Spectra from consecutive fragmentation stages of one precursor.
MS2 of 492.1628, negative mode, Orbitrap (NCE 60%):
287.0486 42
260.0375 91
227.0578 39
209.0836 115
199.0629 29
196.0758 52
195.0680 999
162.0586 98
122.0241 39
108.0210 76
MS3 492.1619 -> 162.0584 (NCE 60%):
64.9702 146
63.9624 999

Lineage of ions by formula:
C23H30N3O5S2- -(C17H18N2O3S)-> C6H12NO2S-
Adduct: [M-H]-
Formula: C23H31N3O5S2
Smiles: CCN(CC)S(=O)(=O)c1ccc(NC(=O)c2cccc(S(=O)(=O)N3CCC(C)CC3)c2)cc1
Name: N-{4-[(diethylamino)sulfonyl]phenyl}-3-[(4-methyl-1-piperidinyl)sulfonyl]benzamide
